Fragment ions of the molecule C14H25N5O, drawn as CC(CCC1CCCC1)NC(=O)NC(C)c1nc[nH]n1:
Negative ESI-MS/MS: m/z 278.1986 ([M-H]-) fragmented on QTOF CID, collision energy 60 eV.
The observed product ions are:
>30% | 111.068, 94.042, 68.026
CCS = 170.4
